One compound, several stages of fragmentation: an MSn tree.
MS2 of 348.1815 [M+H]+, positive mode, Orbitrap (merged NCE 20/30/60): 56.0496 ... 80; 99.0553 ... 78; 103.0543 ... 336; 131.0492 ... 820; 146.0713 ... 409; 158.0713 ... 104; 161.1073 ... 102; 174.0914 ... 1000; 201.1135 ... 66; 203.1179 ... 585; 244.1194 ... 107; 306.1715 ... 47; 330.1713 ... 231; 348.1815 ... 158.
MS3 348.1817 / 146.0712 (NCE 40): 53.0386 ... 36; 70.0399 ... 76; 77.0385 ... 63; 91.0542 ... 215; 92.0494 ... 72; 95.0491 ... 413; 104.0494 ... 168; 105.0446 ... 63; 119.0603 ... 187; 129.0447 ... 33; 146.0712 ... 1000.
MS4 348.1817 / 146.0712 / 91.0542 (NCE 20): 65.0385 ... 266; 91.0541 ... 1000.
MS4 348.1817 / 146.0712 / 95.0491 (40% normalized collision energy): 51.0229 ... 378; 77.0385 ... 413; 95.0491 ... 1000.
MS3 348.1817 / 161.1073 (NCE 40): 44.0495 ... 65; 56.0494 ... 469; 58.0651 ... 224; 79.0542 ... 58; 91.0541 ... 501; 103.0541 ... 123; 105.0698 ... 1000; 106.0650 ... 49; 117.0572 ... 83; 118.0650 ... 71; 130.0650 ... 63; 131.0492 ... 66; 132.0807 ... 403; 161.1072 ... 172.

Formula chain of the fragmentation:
C20H22N5O+, minus C12H14N2O gives C8H8N3+, minus CHN3 gives C7H7+
C20H22N5O+, minus C10H9N3O gives C10H13N2+
Molecular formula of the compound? C20H21N5O
Any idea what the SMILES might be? O=C1CC(c2ccccc2)N(Cc2ncnn2-c2ccccc2)CCN1
